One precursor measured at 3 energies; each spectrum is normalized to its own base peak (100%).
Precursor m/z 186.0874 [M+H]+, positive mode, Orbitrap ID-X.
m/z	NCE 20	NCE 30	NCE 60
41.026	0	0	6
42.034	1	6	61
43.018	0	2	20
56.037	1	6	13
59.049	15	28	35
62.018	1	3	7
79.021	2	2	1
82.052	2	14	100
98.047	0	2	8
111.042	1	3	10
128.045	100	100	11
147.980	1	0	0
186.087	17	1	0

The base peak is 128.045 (C4H6N3O2+) when the collision energy is low and 82.052 (C4H6N2+) when it is high.
{"formula": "C7H11N3O3", "name": "Secnidazole", "smiles": "[N+](=O)([O-])c1cnc(C)n1CC(C)O"}
